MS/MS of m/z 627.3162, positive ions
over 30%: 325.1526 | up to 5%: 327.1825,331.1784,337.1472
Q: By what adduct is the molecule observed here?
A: [2M+Na]+
Q: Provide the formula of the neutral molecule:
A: C17H22N2O3
Q: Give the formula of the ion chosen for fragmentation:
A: C34H44N4NaO6+
Q: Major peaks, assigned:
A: 325.1526 C17H22N2NaO3+
Q: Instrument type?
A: Bruker timsTOF Pro 2
Q: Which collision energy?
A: 20 eV
Q: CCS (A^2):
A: 237.3
